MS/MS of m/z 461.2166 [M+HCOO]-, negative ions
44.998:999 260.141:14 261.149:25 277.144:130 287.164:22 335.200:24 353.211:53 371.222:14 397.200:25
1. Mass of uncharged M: 416.2199
2. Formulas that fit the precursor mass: C13H34ClN8O3P (+1.0 ppm), C22H34F2O3S (-3.1 ppm), C24H32O6 (-3.6 ppm), C12H32N8O6S (+4.4 ppm); 49 CHNOPSFCl formulas within 5 ppm
3. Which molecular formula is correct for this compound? C24H32O6
4. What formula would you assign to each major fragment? 353.211 C23H29O3-, 277.144 C16H21O4-
5. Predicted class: Lipids and lipid-like molecules > Steroids and steroid derivatives
6. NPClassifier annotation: Terpenoids; Steroids
7. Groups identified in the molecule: ketone; alcohol; steroid-type tetracycle
8. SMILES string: c1cc(C2CCC3(O)C4CCC5CC(O)CCC5(C)C4C(=O)C(O)C23C)coc1=O
9. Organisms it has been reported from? Bufo gargarizans, Bufo bufo
10. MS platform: Orbitrap ID-X
11. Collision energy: NCE 60
